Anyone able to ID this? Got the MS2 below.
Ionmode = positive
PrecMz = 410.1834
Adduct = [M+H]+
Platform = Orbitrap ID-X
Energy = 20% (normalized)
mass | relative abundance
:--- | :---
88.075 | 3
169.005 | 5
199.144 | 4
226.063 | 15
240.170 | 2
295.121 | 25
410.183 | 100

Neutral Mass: 409.1768
Precursor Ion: C20H29ClN3O4+
Fragments: 295.121 C15H20ClN2O2+; 226.063 C11H13ClNO2+; 169.005 C8H6ClO2+
Formula: C20H28ClN3O4
Rdbe: 8
Groups: amide; lactam; methoxy; tertiary amine; benzene ring; aryl chloride
Name: 3-[4-(5-CHLORO-2-METHOXYBENZOYL)-1,4-DIAZEPAN-1-YL]-1-(2-METHOXYETHYL)PYRROLIDIN-2-ONE
Smiles: COCCN1CCC(N2CCCN(C(=O)c3cc(Cl)ccc3OC)CC2)C1=O
